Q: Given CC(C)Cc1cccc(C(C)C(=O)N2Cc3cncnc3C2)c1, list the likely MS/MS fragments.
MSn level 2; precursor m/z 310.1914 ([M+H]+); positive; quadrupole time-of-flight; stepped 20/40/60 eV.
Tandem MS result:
strong (>30%): 310.192 [C19H24N3O+] 161.133 [C12H17+] 122.072 [C6H8N3+]
medium (5-30%): 266.154 120.056 [C6H6N3+] 119.086 [C9H11+] 117.070 [C9H9+] 105.071 [C8H9+] 95.061 [C5H7N2+] 91.055 [C7H7+]
weak (<5%): 238.160 105.045 [C6H5N2+] 103.055 [C8H7+] 94.053 [C5H6N2+] 93.046 [C5H5N2+] 68.050 [C4H6N+]
CCS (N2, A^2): 186.0
